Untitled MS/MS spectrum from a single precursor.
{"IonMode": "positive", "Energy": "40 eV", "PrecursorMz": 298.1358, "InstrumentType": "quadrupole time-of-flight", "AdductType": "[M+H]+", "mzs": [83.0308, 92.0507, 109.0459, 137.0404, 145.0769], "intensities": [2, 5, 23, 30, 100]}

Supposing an [M+H]+ ion, M works out to 298.1358 - 1.0073 = 297.1285 Da.
Elemental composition C17H16FN3O (+2.6 ppm, RDBE 11), picked from 25 formulas within 10 ppm.
The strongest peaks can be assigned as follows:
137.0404 C8H6FO+, loss of C9H11N3
109.0459 C7H6F+, loss of C10H11N3O; fluorobenzyl
Product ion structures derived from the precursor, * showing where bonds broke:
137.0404 *C(=O)c1cc(F)ccc1C
109.0459 *c1cc(F)ccc1C
Output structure Cc1ccc(F)cc1C(=O)NCCc1nc2ccccc2[nH]1, formula C17H16FN3O.
